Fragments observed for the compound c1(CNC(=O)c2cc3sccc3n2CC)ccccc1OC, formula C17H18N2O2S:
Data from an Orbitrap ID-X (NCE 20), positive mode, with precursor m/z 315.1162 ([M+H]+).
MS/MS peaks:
peaks = [(121.065, 100, "C8H9O+"), (152.053, 3, "C8H10NS+"), (164.053, 3), (178.032, 59, "C9H8NOS+"), (207.059, 12, "C10H11N2OS+"), (315.114, 2)]
